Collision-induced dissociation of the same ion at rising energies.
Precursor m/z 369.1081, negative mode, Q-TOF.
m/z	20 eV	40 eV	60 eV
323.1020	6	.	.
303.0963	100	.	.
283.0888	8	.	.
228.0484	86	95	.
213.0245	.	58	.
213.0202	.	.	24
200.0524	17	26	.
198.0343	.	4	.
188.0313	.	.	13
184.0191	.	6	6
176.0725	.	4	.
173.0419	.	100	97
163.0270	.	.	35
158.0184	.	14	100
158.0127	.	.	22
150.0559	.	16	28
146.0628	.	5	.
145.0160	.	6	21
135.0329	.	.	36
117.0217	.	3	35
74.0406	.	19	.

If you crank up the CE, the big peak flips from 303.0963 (C13H14F3N2O3-) to 158.0184 (C7H4F2O2-).
1. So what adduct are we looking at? [M+HCOO]-
2. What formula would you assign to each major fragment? 303.0963 C13H14F3N2O3-; 200.0524 C9H8F2NO2-; 173.0419 C8H7F2O2-; 158.0184 C7H4F2O2-; 150.0559 C8H8NO2-; 74.0406 C3H5FN-
3. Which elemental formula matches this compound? C13H16F4N2O3
4. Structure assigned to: 3-(2,2-difluoroethyl)-1-{[4-(difluoromethoxy)-3-methoxyphenyl]methyl}-3-methylurea
5. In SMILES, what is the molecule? COc1cc(CNC(=O)N(C)CC(F)F)ccc1OC(F)F
